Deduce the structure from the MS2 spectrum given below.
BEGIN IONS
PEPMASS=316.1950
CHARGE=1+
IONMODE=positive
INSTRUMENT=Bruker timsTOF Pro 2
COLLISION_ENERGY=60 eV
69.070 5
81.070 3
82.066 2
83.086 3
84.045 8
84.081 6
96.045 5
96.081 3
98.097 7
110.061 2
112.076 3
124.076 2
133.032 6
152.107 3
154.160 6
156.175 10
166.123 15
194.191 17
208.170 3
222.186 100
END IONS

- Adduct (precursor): [M+H]+
- What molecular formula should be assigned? C16H29NO3S
- Structure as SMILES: CC(C)(C)C1CCCN(C(=O)CC2CCS(=O)(=O)C2)CC1
